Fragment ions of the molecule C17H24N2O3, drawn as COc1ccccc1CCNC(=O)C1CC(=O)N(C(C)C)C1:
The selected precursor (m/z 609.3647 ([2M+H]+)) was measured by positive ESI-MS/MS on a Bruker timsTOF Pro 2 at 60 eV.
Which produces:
M/Z: 72.081, 105.070, 135.082, 152.106, 216.104, 234.113, 263.140
norm. int.: 0.46, 0.02, 1.00, 0.03, 0.09, 0.48, 0.16
ann: C4H10N+, C8H9+, C9H11O+, C9H14NO+, -, C13H16NO3+, C14H19N2O3+
